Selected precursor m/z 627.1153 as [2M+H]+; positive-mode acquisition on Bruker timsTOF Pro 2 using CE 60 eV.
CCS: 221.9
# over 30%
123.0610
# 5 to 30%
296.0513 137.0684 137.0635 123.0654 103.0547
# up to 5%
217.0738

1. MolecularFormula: C12H12FN3O4S
2. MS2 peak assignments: 123.0610 C8H8F+; 103.0547 C8H7+
3. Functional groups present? carboxylic acid; sulfonamide; benzene ring; pyrazole; aryl fluoride
4. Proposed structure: O=C(O)c1cn[nH]c1S(=O)(=O)NCCc1ccccc1F
